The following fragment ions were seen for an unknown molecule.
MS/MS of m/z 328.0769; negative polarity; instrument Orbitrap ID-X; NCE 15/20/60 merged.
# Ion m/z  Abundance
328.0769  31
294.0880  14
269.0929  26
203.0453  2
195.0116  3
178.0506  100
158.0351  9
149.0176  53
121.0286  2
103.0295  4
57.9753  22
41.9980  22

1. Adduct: [M-H]-
2. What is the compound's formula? C16H15N3O3S
3. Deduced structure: C(NC(=S)NC(=O)c1cccc(C(=O)OC)c1)c1cccnc1
